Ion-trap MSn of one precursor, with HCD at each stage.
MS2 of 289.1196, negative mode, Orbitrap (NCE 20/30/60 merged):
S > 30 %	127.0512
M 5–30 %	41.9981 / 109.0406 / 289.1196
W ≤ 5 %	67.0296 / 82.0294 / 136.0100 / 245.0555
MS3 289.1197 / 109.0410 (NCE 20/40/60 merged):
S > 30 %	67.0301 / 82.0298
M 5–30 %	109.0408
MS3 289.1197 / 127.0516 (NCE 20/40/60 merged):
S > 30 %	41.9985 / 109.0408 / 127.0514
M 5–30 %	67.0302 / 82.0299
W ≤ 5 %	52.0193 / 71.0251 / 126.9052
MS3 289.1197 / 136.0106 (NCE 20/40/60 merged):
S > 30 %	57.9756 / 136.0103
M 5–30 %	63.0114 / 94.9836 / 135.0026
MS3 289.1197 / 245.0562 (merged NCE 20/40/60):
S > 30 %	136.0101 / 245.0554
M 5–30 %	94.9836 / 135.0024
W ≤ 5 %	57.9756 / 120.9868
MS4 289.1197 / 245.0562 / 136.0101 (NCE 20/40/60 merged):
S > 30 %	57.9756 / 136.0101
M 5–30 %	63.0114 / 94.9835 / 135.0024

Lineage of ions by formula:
C15H17N2O4-, minus C10H12O3 gives C5H5N2O-
C15H17N2O4-, minus C10H10O2 gives C5H7N2O2-
C15H17N2O4-, minus C3H8 gives C12H9N2O4-
adduct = [M-H]-
formula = C15H18N2O4
smiles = COc1cccc(CCC(=O)NC2CCC(=O)NC2=O)c1
